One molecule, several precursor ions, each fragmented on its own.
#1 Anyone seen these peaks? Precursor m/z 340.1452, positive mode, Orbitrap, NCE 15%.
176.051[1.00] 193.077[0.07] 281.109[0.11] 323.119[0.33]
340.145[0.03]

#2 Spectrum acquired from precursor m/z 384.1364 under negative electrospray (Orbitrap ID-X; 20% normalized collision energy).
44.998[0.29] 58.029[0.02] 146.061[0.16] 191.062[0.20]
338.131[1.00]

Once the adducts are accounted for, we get 339.1379 from 340.1452 as [M+H]+, 339.1382 from 384.1364 as [M+HCOO]-.
formula: C19H18FN3O2
fragments: from the [M+H]+ precursor, 323.119 C19H16FN2O2+; 281.109 C17H14FN2O+; 193.077 C10H10FN2O+; 176.051 C10H7FNO+
smiles: c1c(C(=O)NC(CC(N)=O)c2ccccc2)c2cc(F)ccc2n1C
